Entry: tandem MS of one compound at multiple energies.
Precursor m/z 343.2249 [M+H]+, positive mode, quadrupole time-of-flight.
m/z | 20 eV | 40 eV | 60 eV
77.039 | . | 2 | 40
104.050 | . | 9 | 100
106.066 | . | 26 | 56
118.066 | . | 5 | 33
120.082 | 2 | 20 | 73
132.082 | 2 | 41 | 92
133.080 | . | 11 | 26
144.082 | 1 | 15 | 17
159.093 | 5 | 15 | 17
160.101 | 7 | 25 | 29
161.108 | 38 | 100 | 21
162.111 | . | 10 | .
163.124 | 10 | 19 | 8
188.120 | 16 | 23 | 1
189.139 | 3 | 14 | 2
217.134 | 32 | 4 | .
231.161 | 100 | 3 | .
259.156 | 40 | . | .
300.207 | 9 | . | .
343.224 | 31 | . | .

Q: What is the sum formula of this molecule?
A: C18H26N6O
Q: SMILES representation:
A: CC(C(=O)N1CCN(c2ccccc2)CC1)n1nnnc1C(C)(C)C
